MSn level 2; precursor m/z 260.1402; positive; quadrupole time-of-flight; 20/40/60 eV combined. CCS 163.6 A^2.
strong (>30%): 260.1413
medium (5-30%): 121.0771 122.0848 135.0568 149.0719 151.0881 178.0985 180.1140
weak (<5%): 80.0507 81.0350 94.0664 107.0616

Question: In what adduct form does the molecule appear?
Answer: [M+H]+
Question: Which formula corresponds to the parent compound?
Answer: C14H17N3O2
Question: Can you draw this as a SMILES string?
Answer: CN(Cc1ccco1)C(=O)c1ccc(N(C)C)nc1
Question: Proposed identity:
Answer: 6-(dimethylamino)-N-[(furan-2-yl)methyl]-N-methylpyridine-3-carboxamide
